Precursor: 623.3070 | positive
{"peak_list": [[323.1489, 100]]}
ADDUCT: [2M+Na]+
NEUTRAL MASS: 300.1586
FORMULA: C16H20N4O2
INSTRUMENT: Bruker timsTOF Pro 2
COLLISION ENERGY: stepped 20/40/60 eV
CCS: 246.1
